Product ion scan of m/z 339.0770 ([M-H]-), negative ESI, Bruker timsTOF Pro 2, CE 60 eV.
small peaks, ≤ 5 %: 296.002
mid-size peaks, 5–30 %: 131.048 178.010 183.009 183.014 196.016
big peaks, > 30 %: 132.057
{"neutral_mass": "340.0841", "formula": "C13H16N4O5S", "fragments": "132.057 C7H6N3-", "smiles": "Cn1ncc2cc(S(=O)(=O)N3CCOCC3CC(=O)O)cnc21", "name": "2-[4-({1-methyl-1H-pyrazolo[3,4-b]pyridin-5-yl}sulfonyl)morpholin-3-yl]acetic acid"}
